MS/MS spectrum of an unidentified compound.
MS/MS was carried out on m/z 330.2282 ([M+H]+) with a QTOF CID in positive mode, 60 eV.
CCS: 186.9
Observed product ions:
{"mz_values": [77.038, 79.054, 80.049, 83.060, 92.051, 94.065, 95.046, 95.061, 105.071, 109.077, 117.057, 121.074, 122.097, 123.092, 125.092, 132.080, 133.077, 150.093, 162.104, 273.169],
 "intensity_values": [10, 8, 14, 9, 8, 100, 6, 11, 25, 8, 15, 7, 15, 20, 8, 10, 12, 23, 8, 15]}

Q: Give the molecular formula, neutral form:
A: C18H27N5O
Q: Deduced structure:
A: C12CC1(C(=O)NC1CN(C)CC1c1cncn1C)CC1CCC2N1
